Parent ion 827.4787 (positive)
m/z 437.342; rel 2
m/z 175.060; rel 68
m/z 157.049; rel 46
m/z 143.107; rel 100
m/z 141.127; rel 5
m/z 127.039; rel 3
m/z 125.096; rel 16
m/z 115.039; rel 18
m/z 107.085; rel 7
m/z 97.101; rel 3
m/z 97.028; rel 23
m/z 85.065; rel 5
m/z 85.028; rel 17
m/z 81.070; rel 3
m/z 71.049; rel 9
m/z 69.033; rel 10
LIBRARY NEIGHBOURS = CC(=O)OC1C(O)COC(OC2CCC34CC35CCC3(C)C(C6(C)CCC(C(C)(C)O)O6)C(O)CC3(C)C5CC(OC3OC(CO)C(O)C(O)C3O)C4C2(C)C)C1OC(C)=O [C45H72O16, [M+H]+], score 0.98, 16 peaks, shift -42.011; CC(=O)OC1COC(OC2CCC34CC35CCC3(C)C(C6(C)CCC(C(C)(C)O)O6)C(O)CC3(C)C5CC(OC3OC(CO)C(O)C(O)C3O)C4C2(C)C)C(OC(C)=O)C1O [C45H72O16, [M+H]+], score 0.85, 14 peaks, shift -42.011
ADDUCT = [M+H]+
NEUTRAL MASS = 826.4715
FORMULA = C43H70O15
CLASS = Steroidal glycosides
GROUPS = ester, alcohol, glycoside, steroid-type tetracycle
SMILES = CC(=O)OC1C(OC2CCC34CC35CCC3(C)C(C6(C)CCC(C(C)(C)O)O6)C(O)CC3(C)C5CC(OC3OC(CO)C(O)C(O)C3O)C4C2(C)C)OCC(O)C1O
NAME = Astragaloside II
MAIN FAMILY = Fabaceae
INSTRUMENT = Orbitrap ID-X
COLLISION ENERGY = stepped or merged NCE 15/20/60
